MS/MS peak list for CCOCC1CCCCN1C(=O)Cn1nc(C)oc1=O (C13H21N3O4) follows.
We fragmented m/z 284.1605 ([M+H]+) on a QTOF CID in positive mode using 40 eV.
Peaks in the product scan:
82.0663,0.176
96.0814,0.244
98.0972,0.520
124.0739,0.208
126.0924,1.000
153.1031,0.213
166.1108,0.381
194.1298,0.820
CCS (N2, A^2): 161.9
